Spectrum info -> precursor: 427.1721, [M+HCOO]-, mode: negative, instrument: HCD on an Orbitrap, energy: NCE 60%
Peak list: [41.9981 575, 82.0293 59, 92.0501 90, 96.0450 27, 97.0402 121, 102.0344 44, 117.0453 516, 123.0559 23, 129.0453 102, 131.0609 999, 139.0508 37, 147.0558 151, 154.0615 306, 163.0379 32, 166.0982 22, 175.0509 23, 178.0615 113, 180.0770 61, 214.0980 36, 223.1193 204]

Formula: C19H22N6O3
Smiles: Cn1c(N2CCC(NC(=O)Cn3cnc4ccccc43)C2)cc(=O)n(C)c1=O
